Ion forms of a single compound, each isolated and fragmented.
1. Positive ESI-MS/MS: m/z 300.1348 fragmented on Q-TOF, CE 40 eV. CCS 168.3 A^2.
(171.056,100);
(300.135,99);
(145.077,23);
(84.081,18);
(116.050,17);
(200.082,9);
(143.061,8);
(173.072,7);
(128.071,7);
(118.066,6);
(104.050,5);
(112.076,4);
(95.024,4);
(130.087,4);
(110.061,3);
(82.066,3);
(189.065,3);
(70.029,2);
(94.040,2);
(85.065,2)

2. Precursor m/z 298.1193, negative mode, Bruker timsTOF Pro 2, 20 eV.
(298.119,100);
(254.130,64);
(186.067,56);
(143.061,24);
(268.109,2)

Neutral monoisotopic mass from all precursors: 299.1275 from 300.1348 as [M+H]+, 299.1266 from 298.1193 as [M-H]-.
FORMULA	C16H17N3O3
FRAGMENTS	from the [M-H]- precursor, 254.130 C15H16N3O-, 186.067 C10H8N3O-, 143.061 C9H7N2-
SMILES	CC1(C(=O)O)CCN(C(=O)c2cncn2-c2ccccc2)C1
NAME	3-methyl-1-(1-phenyl-1H-imidazole-5-carbonyl)pyrrolidine-3-carboxylic acid
